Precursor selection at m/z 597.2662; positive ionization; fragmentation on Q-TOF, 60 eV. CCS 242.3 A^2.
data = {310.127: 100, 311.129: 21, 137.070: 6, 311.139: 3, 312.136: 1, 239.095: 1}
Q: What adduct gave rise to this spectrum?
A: [2M+Na]+
Q: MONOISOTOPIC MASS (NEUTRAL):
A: 287.1382
Q: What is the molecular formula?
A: C14H17N5O2
Q: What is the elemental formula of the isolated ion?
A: C28H34N10NaO4+
Q: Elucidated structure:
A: CN1CCC(NC(=O)c2cc(-c3ccn(C)c3)[nH]n2)C1=O
